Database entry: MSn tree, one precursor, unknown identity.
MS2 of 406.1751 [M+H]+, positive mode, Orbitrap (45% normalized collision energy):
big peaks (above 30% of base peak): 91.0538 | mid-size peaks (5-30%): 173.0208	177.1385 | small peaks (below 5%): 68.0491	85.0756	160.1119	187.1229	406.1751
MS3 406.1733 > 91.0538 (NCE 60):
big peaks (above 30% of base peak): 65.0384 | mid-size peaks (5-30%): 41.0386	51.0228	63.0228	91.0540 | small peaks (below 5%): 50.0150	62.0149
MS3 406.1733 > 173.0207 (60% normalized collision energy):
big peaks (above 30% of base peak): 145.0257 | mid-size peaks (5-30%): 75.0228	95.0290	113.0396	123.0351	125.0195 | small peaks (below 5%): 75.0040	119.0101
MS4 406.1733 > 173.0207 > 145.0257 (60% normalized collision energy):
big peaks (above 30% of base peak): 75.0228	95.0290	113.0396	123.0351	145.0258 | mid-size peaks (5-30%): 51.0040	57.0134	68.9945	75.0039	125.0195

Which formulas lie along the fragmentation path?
C21H23F3N3O2+ -(C14H16F3N3O2)-> C7H7+
C21H23F3N3O2+ -(C13H19N3O)-> C8H4F3O+ -(CO)-> C7H4F3+
FORMULA	C21H22F3N3O2
SMILES	O=C(CNC(=O)c1cccc(C(F)(F)F)c1)NC1CCN(Cc2ccccc2)C1
